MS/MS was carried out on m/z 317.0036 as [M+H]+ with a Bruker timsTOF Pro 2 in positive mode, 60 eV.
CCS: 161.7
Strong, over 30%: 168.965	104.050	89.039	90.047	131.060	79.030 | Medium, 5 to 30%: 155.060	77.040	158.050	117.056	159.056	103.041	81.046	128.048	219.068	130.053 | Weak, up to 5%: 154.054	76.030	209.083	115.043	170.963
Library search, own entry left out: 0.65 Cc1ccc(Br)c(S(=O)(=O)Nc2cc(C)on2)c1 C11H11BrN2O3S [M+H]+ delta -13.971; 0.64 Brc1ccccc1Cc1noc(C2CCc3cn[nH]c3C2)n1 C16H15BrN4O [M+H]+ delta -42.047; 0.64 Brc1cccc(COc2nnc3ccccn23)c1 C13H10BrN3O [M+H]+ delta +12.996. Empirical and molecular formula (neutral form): C13H9BrN4O. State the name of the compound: 2-{3-[(3-bromophenyl)methyl]-1,2,4-oxadiazol-5-yl}pyrazine. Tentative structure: Brc1cccc(Cc2noc(-c3cnccn3)n2)c1.
